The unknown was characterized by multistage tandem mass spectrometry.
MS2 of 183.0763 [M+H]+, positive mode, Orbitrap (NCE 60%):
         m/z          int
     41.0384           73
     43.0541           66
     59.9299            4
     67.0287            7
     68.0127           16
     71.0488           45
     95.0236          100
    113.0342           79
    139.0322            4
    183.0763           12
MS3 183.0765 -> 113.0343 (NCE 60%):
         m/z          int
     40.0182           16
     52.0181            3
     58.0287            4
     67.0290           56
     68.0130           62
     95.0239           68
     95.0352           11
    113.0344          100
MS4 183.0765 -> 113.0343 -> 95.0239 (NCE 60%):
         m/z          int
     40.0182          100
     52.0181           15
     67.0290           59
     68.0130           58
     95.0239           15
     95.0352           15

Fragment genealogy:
C8H11N2O3+ -(C4H6O)-> C4H5N2O2+ -(H2O)-> C4H3N2O+
- Neutral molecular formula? C8H10N2O3
- Best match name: 1-(Oxolan-3-yl)-1H-imidazole-4-carboxylic acid
- What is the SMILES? C1COCC1n1cnc(C(=O)O)c1
